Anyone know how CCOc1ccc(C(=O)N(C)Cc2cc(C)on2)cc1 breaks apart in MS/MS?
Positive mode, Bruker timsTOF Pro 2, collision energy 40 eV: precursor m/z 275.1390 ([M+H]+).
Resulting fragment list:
[149.0599,25]
[121.0287,100]
[93.0333,17]
